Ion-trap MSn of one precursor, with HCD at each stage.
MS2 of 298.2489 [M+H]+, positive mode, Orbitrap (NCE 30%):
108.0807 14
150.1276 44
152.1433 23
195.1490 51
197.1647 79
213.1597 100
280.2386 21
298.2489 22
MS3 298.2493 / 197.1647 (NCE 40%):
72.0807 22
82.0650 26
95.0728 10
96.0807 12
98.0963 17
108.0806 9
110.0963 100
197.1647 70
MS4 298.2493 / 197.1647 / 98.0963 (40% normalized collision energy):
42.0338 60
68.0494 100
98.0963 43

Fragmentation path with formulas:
C16H32N3O2+, minus C5H11NO gives C11H21N2O+, minus C5H9NO gives C6H12N+
Based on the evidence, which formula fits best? C16H31N3O2. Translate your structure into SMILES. CC(C)NC(=O)CN1CCC(O)(CN2CCCCC2)CC1. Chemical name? 2-{4-hydroxy-4-[(piperidin-1-yl)methyl]piperidin-1-yl}-N-(propan-2-yl)acetamide.
